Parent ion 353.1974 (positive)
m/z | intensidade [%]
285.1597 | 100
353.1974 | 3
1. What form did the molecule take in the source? [M+H]+
2. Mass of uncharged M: 352.1899
3. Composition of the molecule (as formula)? C20H24N4O2
4. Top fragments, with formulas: 285.1597 C17H21N2O2+
5. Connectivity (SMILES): c1cc(NC(=O)CC(C)(C)C)ccc1-c1nc(Cn2cccn2)c(C)o1
6. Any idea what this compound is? 3,3-DIMETHYL-N-(4-{5-METHYL-4-[(1H-PYRAZOL-1-YL)METHYL]-1,3-OXAZOL-2-YL}PHENYL)BUTANAMIDE
7. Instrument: Orbitrap ID-X
8. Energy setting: 20% (normalized)
